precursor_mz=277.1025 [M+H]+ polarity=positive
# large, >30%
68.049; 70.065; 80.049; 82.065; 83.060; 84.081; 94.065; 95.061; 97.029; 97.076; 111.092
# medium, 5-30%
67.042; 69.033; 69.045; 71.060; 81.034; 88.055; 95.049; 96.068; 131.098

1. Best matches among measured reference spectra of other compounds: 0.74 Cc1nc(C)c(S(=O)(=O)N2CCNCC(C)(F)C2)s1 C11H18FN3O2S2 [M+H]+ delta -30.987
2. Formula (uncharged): C11H17FN2O3S
3. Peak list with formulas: 97.076 C5H9N2+, 82.065 C5H8N+, 70.065 C4H8N+
4. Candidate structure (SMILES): Cc1ccc(S(=O)(=O)N2CCNCC(C)(F)C2)o1
5. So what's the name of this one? 6-fluoro-6-methyl-1-[(5-methylfuran-2-yl)sulfonyl]-1,4-diazepane
6. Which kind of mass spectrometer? Bruker timsTOF Pro 2
7. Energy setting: 60 eV
8. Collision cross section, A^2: 159.4
